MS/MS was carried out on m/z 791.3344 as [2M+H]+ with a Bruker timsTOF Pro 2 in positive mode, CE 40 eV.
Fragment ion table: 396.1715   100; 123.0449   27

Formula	C22H22FN3O3
Smiles	Cc1cc(C(=O)NC2CCN(C(=O)c3cnc4ccc(F)cc4c3)CC2)c(C)o1
Name	N-[1-(6-fluoroquinoline-3-carbonyl)piperidin-4-yl]-2,5-dimethylfuran-3-carboxamide
